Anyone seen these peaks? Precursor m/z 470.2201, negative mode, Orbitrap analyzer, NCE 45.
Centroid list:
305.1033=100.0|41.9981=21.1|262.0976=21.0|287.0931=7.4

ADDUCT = [M-H]-
FORMULA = C27H29N5O3
SMILES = C=CC(=O)N1CCC(C2CCNc3c(C(N)=O)c(-c4ccc(Oc5ccccc5)cc4)nn32)CC1
NAME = Zanubrutinib
